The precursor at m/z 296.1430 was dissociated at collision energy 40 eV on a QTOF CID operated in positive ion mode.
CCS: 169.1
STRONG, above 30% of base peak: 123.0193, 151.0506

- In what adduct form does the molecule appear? [M+H]+
- Neutral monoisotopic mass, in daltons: 295.1354
- Predicted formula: C14H21N3O2S
- Any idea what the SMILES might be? CCSC1CCCC1NC(=O)c1cnn2c1OCCC2
- Name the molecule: N-[2-(ethylsulfanyl)cyclopentyl]-5H,6H,7H-pyrazolo[3,2-b][1,3]oxazine-3-carboxamide
